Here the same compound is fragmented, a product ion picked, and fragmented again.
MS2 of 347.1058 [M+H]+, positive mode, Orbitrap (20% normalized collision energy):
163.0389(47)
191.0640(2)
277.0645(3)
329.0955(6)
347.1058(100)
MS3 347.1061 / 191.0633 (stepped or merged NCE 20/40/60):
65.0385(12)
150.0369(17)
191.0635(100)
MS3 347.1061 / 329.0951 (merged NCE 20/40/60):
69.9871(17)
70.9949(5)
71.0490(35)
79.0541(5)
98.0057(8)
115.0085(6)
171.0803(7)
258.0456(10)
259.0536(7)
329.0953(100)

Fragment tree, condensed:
C17H19N2O4S+, minus C7H8O4 gives C10H11N2S+
C17H19N2O4S+, minus H2O gives C17H17N2O3S+
Formula	C17H18N2O4S
Smiles	O=C(O)Cc1cccc(C(=O)Nc2ncc(CC3CCCO3)s2)c1
